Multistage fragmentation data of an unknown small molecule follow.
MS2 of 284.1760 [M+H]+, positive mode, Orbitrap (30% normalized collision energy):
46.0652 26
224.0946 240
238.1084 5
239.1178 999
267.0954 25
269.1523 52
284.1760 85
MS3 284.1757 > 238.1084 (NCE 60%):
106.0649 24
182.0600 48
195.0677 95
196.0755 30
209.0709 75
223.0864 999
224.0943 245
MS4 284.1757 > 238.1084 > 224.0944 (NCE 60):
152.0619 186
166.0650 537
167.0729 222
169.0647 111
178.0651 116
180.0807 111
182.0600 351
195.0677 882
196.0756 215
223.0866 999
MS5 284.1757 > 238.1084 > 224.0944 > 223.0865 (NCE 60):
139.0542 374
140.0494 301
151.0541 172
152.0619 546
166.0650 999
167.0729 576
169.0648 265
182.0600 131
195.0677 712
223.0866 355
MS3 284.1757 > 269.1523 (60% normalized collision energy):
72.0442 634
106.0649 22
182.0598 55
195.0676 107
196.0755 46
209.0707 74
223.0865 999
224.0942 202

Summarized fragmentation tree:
C17H22N3O+ -(C2H8N)-> C15H14N2O+ -(CH2)-> C14H12N2O+ -(H)-> C14H11N2O+
C17H22N3O+ -(CH3)-> C16H19N3O+
Formula	C17H21N3O
Smiles	CN(C)C(=O)Nc1cccc(-c2ccc(N(C)C)cc2)c1
Name	Atglistatin
